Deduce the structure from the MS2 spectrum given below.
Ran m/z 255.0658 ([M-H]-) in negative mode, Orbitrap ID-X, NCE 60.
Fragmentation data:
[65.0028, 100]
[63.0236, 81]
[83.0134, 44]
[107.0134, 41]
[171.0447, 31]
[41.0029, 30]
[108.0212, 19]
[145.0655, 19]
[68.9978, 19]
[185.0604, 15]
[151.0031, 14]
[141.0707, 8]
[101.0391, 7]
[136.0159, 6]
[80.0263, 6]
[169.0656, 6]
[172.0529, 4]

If [M-H]- is correct, the neutral compound is 255.0658 + 1.0073 = 256.0731 Da.
How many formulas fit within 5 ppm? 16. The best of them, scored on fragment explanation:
C10H13ClN4O2 +1.5 ppm, 98%
C15H12O4 -1.9 ppm, 100%
C9H13N4O3P +2.1 ppm, 97%
C6H14FN4O4P -2.3 ppm, 91%
C8H9FN6O3 +4.1 ppm, 97%
Best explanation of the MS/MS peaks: C15H12O4 (-1.9 ppm, RDBE 10).
Main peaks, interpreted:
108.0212 C6H4O2-, loss of C9H7O2
107.0134 C6H3O2-, loss of C9H8O2
68.9978 C3HO2-, loss of C12H10O2
63.0236 C5H3-, loss of C10H8O4
41.0029 C2HO-, loss of C13H10O3
Which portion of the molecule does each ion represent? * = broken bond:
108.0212 *c1cc(O)cc(O)c1*
107.0134 *c1cc(O)cc(O)c1*
Our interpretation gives Pinocembrin (C15H12O4): O=C1CC(c2ccccc2)Oc2cc(O)cc(O)c21
Which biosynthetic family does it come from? Shikimates and Phenylpropanoids; Flavonoids; Flavanones
